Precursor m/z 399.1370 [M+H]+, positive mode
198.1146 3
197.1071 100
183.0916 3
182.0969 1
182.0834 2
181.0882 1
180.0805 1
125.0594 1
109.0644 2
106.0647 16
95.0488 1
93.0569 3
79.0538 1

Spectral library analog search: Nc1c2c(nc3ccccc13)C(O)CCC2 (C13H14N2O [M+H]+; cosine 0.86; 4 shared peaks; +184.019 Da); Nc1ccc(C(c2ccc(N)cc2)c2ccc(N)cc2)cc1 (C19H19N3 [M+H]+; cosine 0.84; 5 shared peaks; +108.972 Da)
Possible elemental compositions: C21H22N2O4S (-0.8 ppm), C12H21F6N4O2P (-2.3 ppm), C29H18O2 (-2.4 ppm), C15H24ClF5O4 (+3.5 ppm); 88 CHNOPSFCl formulas within 5 ppm
Which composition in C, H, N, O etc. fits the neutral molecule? C21H22N2O4S
Formula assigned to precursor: C21H23N2O4S+
What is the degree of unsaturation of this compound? 12
Q: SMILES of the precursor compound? COc1ccc(OC)c(S(=O)(=O)Nc2cccc(CCc3ccccn3)c2)c1
Instrument: Orbitrap ID-X
Which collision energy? NCE 60
